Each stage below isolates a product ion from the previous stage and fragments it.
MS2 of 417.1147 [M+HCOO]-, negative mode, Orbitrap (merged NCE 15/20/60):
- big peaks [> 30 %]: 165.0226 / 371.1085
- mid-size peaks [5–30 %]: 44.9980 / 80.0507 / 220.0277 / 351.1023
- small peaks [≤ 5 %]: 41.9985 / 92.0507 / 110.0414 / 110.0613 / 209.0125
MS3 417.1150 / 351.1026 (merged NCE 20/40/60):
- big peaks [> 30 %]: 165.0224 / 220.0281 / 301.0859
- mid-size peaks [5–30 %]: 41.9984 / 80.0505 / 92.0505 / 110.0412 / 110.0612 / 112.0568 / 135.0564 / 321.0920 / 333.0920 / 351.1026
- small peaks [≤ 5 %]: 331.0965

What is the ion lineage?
C17H20ClF2N4O4-, minus CH3FO2 gives C16H17ClFN4O2-
FORMULA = C16H19ClF2N4O2
SMILES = Cn1c(CNC(=O)N2CCC(F)(F)C(CO)C2)nc2cccc(Cl)c21
